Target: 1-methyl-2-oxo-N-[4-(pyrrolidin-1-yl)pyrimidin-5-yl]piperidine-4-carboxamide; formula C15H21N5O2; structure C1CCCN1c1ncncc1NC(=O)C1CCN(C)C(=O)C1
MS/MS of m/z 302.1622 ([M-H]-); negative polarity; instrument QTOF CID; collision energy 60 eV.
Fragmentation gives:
[92.0243 10.3] [C4H2N3-] [94.0401 8.0] [C4H4N3-] [108.0448 19.8] [C6H6NO-] [118.0407 7.4] [C6H4N3-] [119.0352 100.0] [C5H3N4-] [144.0554 9.7] [C8H6N3-] [161.0848 7.8] [C8H9N4-] [176.0833 11.0] [C9H10N3O-]
Collision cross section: 186.0
